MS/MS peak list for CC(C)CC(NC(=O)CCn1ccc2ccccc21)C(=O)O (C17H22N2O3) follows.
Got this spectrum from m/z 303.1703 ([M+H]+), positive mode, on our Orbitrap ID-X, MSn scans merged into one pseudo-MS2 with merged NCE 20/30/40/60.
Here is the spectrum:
77.0385; 378 | 86.0963; 169 | 95.0491; 169 | 103.0542; 273 | 130.0650; 999 | 172.0758; 81 | 257.1649; 195 | 303.1707; 121
